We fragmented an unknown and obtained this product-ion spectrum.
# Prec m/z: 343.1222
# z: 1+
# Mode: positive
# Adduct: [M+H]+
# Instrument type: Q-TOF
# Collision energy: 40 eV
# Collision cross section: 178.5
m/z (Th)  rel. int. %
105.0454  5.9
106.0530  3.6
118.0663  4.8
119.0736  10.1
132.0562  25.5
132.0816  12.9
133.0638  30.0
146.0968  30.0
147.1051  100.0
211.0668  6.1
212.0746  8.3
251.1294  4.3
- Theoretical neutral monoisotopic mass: 342.1150
- Any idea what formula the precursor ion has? C17H19N4O2S+
- Fragmentation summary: 212.0746 C10H14NO2S+, 147.1051 C10H13N+, 146.0968 C10H12N+, 132.0816 C9H10N+, 132.0562 C7H6N3+, 119.0736 C8H9N+, 118.0663 C8H8N+
- What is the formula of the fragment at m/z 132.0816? C9H10N+
- Fragment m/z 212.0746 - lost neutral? C7H5N3
- MolecularFormula: C17H18N4O2S
- RDBE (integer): 11
- Contained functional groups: aniline nitrogen; sulfonamide; benzene ring; pyrazole
- Best-matching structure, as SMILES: CN1CCCc2ccc(S(=O)(=O)Nc3ccc4[nH]ncc4c3)cc21
